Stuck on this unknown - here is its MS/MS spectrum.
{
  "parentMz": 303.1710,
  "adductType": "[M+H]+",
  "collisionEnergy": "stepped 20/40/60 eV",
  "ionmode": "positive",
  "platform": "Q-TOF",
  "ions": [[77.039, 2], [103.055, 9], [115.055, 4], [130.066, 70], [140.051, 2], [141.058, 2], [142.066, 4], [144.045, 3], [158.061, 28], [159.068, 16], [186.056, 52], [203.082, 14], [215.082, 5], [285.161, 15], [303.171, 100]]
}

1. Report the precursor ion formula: C17H23N2O3+
2. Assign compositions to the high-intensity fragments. 285.161 C17H21N2O2+, 215.082 C12H11N2O2+, 203.082 C11H11N2O2+, 186.056 C11H8NO2+, 159.068 C10H9NO+, 158.061 C10H8NO+, 142.066 C10H8N+, 130.066 C9H8N+
3. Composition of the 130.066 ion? C9H8N+
4. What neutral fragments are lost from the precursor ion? H2O (water) to 285.161
5. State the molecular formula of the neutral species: C17H22N2O3
6. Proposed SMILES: Cc1c(C(=O)NCC(C)(O)C(C)C)c2ccccc2[nH]c1=O
7. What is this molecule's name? N-(2-hydroxy-2,3-dimethylbutyl)-3-methyl-2-oxo-1,2-dihydroquinoline-4-carboxamide
